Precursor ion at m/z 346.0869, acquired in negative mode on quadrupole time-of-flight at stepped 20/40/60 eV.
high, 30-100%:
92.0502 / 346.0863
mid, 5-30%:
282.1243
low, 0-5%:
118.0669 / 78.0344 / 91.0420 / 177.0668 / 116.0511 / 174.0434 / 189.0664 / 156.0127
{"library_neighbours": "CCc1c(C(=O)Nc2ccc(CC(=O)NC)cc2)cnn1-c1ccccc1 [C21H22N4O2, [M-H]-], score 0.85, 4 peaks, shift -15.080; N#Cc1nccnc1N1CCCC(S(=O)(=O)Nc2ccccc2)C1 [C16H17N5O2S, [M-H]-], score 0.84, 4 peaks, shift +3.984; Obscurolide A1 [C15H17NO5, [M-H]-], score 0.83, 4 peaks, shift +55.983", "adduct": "[M-H]-", "candidate_formulas": "C16H17N3O4S (+0.6 ppm), C16H14F5NO2 (-0.8 ppm), C11H24Cl2N3O3P (+2.7 ppm), C19H16F3NS (-4.0 ppm), C13H19Cl2N5O2 (+7.5 ppm); 85 CHNOPSFCl formulas within 10 ppm", "formula": "C16H17N3O4S", "precursor_ion": "C16H16N3O4S-", "fragments": "92.0502 C6H6N-", "smiles": "O=C(c1cccnc1OC)N1CC(S(=O)(=O)Nc2ccccc2)C1"}
